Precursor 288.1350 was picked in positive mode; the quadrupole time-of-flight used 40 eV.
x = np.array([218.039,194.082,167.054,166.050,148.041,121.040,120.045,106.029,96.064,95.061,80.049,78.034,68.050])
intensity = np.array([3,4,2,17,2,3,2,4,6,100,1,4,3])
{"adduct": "[M+H]+", "candidate_formulas": "C8H23ClN5O2P (-0.2 ppm), C15H17N3O3 (+2.5 ppm), C8H14FN9O2 (+7.9 ppm); 27 CHNOPSFCl formulas within 10 ppm", "formula": "C15H17N3O3", "precursor_ion": "C15H18N3O3+", "smiles": "CCOC(=O)c1c(C)[nH]c(C(=O)Nc2cccnc2)c1C", "name": "ethyl 2,4-dimethyl-5-[(pyridin-3-yl)carbamoyl]-1H-pyrrole-3-carboxylate"}
